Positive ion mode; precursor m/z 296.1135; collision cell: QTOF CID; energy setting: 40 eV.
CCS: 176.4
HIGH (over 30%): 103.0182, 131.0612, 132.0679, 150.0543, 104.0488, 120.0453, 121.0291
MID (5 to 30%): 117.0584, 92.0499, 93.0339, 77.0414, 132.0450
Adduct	[M+H]+
Formula	C15H13N5O2
Precursor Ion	C15H14N5O2+
Fragments	150.0543 C8H8NO2+, 121.0291 C7H5O2+, 120.0453 C7H6NO+, 104.0488 C7H6N+, 103.0182 C7H3O+
Rdbe	12
Smiles	NC(=O)c1ccc(OCc2nnnn2-c2ccccc2)cc1
Name	4-[(1-phenyl-1H-1,2,3,4-tetrazol-5-yl)methoxy]benzamide
